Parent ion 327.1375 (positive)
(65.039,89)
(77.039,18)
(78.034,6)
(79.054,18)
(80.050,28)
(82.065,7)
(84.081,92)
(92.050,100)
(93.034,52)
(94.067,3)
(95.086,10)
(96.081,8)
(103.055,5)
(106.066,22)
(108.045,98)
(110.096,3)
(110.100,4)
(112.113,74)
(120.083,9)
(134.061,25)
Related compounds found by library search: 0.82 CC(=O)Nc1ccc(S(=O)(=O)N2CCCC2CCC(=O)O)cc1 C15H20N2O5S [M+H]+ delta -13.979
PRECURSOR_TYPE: [M+H]+
Formula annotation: C15H22N2O4S
What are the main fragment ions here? 134.061 C8H8NO+; 112.113 C7H14N+; 106.066 C7H8N+; 93.034 C6H5O+; 92.050 C6H6N+; 84.081 C5H10N+; 80.050 C5H6N+; 65.039 C5H5+
Substructure-indicative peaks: 84.081 = tetrahydropyridinium (piperidine type), 77.039 = phenyl
What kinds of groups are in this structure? amide, alcohol, sulfonamide, benzene ring, piperidine
Assigned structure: CC(=O)Nc1ccc(S(=O)(=O)N2CCCCC2C(C)O)cc1
Instrument: Bruker timsTOF Pro 2
Which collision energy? 60 eV
CCS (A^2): 173.7
